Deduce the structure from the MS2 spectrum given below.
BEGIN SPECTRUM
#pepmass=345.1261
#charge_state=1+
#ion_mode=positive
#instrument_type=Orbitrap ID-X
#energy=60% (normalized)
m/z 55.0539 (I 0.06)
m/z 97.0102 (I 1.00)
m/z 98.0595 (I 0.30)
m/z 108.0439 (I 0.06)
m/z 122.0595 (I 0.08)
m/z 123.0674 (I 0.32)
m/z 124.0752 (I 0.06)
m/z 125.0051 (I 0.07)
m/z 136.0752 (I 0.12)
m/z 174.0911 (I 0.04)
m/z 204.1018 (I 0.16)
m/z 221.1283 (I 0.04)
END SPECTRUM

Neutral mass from [M+H]+: 345.1261 - 1.0073 = 344.1188 Da.
Accurate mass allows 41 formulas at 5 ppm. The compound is C18H20N2O3S (-1.9 ppm, 10 rings plus double bonds).
Given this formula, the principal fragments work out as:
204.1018 C12H14NO2+, loss of C6H7NOS
136.0752 C8H10NO+, loss of C10H11NO2S
123.0674 C7H9NO+, loss of C11H12NO2S
98.0595 C5H8NO+, loss of C13H13NO2S
97.0102 C5H5S+, loss of C13H16N2O3
Each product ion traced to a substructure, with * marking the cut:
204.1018 *CC1CC(=O)N(c2ccc(OC)cc2)C1
136.0752 *CN(*)c1ccc(OC)cc1
123.0674 *N(*)c1ccc(OC)cc1
98.0595 *CC1CC(=O)N(*)C1
Pretty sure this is COc1ccc(N2CC(CNC(=O)Cc3cccs3)CC2=O)cc1 - formula checks out as C18H20N2O3S.
